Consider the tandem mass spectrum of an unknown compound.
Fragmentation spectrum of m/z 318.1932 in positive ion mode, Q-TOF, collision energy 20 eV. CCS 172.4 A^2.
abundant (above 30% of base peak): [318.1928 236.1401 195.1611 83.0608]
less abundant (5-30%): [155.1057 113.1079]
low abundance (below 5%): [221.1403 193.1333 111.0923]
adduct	[M+H]+
formula	C16H23N5O2
rdbe	8
smiles	CCN1CCN(C(=O)NCc2ccoc2)CC1c1nccn1C
